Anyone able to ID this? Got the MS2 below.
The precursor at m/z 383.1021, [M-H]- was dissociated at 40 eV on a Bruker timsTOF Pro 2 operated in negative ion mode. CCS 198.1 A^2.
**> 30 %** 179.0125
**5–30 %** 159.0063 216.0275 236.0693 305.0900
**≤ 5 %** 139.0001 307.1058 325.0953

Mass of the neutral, [M-H]- basis: 383.1021 + 1.0073 = 384.1094 Da
Candidate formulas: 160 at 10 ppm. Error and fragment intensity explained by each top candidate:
C12H18F2N4O8 +0.3 ppm, 100%
C18H16F4N2O3 -0.9 ppm, 100%
C17H21ClN2O6 +1.5 ppm, 100%
C16H21N2O7P +1.9 ppm, 100%
Fragment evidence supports C18H16F4N2O3 and C12H18F2N4O8 equally; accepted formula C18H16F4N2O3 at -0.9 ppm with RDBE 10.
Which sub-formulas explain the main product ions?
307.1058 C16H14F3N2O-, loss of C2HFO2
305.0900 C16H12F3N2O-, loss of C2H3FO2
216.0275 C9H5F3NO2-, loss of C9H10FNO
179.0125 C7H3F4O-, loss of C11H12N2O2
159.0063 C7H2F3O-, loss of C11H13FN2O2
139.0001 C7HF2O-, loss of C11H14F2N2O2
Bond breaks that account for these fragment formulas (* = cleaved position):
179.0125 *Oc1ccc(C(F)(F)F)cc1F
The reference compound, CCNC(=O)c1cccc(NC(=O)COc2ccc(C(F)(F)F)cc2F)c1, has the formula C18H16F4N2O3.
